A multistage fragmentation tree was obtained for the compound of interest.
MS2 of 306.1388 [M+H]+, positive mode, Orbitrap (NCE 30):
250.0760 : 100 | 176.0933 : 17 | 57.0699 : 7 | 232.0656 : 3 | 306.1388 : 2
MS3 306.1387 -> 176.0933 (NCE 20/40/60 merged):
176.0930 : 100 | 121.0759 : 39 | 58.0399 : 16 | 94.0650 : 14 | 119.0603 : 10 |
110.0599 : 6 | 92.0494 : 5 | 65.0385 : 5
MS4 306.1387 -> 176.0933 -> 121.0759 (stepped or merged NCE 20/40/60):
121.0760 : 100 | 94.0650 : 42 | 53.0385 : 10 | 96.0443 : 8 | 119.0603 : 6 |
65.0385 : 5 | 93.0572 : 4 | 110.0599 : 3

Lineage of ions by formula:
C14H20N5OS+ -(C6H10OS)-> C8H10N5+ -(CHN3)-> C7H9N2+
Question: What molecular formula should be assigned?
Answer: C14H19N5OS
Question: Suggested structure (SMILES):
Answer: Cc1cccc(-c2nc(NC(=O)CSC(C)(C)C)n[nH]2)n1
